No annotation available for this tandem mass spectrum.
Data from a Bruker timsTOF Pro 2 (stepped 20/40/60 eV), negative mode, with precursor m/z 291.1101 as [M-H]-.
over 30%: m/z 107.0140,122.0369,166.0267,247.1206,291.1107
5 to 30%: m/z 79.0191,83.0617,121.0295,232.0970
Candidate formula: C13H16N4O4
Give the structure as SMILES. c1(OC)cc(C(=O)O)ccc1OCc1nnnn1CCC
